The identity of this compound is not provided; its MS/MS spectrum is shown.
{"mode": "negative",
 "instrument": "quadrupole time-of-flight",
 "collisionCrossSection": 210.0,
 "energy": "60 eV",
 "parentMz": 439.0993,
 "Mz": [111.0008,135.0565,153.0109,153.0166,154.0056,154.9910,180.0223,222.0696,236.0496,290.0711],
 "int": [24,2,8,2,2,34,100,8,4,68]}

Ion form [M-H]-; neutral M computed as 439.0993 + 1.0073 = 440.1066.
Formula: C22H21ClN4O2S, -1.8 ppm, RDBE 14 (one of 315 candidates at 10 ppm).
Consistent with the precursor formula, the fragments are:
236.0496 C10H10N3O2S-, loss of C12H10ClN
222.0696 C12H13ClNO-, loss of C10H7N3OS
180.0223 C9H7ClNO-, loss of C13H13N3OS
153.0109 C8H6ClO-, loss of C14H14N4OS
111.0008 C6H4Cl-, loss of C16H16N4O2S
Fragment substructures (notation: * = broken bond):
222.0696 *C1CCCN(C(=O)c2ccc(Cl)cc2)C1
111.0008 *c1ccc(Cl)cc1
Everything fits O=C(Nc1nnc(Cc2ccccc2)s1)C1CCCN(C(=O)c2ccc(Cl)cc2)C1, a C22H21ClN4O2S molecule.
Note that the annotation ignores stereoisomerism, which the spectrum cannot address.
